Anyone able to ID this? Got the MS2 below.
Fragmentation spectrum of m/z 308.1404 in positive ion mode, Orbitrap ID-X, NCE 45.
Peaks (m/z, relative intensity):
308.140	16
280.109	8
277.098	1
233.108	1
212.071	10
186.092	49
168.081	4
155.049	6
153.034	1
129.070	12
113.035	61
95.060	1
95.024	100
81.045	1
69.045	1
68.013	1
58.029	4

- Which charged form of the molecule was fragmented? [M+H]+
- Formula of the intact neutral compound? C18H17N3O2
- Candidate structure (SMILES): CNC(=O)c1ccc2cc(C3(O)CCn4cncc43)ccc2c1
- What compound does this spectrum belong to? Orteronel
